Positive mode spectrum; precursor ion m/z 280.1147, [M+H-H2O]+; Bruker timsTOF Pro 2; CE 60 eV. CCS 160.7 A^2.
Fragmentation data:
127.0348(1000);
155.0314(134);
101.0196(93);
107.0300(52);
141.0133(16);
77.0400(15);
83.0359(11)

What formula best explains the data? C15H17F2NO3
Which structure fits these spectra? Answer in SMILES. O=C(O)CC1CCCCN1C(=O)c1ccc(C(F)F)cc1
What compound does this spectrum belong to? 2-{1-[4-(difluoromethyl)benzoyl]piperidin-2-yl}acetic acid
